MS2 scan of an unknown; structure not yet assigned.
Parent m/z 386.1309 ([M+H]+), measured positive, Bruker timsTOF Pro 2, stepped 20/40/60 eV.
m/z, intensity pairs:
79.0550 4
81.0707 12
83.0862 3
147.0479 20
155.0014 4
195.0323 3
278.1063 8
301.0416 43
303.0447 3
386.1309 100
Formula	C17H24ClN3O3S
Smiles	C1C(CNc2ncc(C(=O)N3CCCCC3)cc2Cl)CCCS1(=O)=O
